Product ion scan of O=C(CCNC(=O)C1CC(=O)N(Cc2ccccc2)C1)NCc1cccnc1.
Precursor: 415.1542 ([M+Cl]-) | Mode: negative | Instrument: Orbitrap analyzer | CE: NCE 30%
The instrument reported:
major [>30%]: m/z 61.9876
moderate [5-30%]: m/z 98.0238 161.0709 217.0966 260.1027 379.1760 [C21H23N4O3-]
